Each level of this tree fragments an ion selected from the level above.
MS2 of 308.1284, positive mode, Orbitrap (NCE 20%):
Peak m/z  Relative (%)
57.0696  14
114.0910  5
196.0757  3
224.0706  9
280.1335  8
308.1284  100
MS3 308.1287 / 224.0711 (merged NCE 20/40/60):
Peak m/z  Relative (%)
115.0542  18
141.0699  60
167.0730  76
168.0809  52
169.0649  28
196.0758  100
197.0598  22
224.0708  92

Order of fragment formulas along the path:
C19H18NO3+, minus C5H8O gives C14H10NO2+
- Ionized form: [M+H]+
- Best-fit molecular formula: C19H17NO3
- Which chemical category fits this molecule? Benzenoids > Phenanthrenes and derivatives > Phenanthraquinones
- Structure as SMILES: CC(C)(C)C(=O)Nc1ccc2c(c1)C(=O)C(=O)c1ccccc1-2
